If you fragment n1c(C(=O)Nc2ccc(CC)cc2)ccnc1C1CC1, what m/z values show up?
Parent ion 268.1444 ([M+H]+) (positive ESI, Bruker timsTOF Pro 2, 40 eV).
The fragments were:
77.0400 6
79.0554 6
92.0503 20
103.0547 7
105.0712 6
106.0664 8
119.0610 100
120.0688 18
121.0766 7
173.1088 10
184.0769 11
250.1352 16
